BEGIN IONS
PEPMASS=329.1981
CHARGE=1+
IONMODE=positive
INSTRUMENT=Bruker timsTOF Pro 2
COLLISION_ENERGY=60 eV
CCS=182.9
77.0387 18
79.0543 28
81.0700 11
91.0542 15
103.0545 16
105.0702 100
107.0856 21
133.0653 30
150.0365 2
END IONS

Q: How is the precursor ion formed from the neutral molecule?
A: [M+H]+
Q: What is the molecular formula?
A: C18H24N4O2
Q: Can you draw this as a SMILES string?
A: Cc1ccc(C)c(C(=O)NC2CCCCC2n2cc(CO)nn2)c1
